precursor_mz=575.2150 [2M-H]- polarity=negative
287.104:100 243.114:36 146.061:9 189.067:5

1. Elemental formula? C15H16N2O4
2. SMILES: O=C1CCc2cc(C(=O)N3CCC(C(=O)O)C3)ccc2N1
3. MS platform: Bruker timsTOF Pro 2
4. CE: 20/40/60 eV combined
5. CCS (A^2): 225.0
